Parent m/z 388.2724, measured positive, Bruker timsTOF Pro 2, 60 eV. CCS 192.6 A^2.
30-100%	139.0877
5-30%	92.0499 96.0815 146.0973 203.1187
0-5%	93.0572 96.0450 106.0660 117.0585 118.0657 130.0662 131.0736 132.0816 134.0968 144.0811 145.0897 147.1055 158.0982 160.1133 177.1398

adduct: [M+H]+
neutral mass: 387.2634
fragments: 203.1187 C12H15N2O+, 139.0877 C7H11N2O+, 92.0499 C6H6N+
formula: C21H33N5O2
rdbe: 8
groups: amide, tertiary amine, urea, pyridine, piperidine
name: N-{1-[(dimethylcarbamoyl)methyl]piperidin-4-yl}-4-[(pyridin-3-yl)methyl]piperidine-1-carboxamide
smiles: C1CC(Cc2cccnc2)CCN1C(=O)NC1CCN(CC(=O)N(C)C)CC1
